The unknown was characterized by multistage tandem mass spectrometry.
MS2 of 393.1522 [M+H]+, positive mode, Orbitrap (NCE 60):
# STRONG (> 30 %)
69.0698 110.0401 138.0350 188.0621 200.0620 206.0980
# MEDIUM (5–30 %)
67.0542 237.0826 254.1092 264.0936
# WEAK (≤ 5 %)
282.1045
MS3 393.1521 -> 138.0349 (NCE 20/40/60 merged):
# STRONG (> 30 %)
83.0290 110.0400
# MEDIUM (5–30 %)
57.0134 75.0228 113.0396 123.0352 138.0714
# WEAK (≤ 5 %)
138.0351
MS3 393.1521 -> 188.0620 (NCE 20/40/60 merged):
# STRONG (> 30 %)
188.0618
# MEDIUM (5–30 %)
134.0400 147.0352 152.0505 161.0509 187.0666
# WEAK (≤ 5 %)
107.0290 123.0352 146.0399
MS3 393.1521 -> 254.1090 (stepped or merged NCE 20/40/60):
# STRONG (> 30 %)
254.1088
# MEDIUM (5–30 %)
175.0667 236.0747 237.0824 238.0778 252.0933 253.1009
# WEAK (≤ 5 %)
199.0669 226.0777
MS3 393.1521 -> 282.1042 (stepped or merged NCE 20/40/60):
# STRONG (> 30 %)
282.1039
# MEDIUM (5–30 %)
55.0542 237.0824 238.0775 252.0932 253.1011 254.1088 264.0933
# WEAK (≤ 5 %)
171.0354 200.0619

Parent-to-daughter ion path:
C22H19F2N4O+ -(C15H14FN3)-> C7H5FNO+
C22H19F2N4O+ -(C12H12FNO)-> C10H7FN3+
C22H19F2N4O+ -(C7H6FNO)-> C15H13FN3+
C22H19F2N4O+ -(C6H6FN)-> C16H13FN3O+
Q: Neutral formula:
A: C22H18F2N4O
Q: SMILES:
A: N#Cc1cnc2ccc(F)cc2c1N1CCC(C(=O)Nc2ccc(F)cc2)CC1
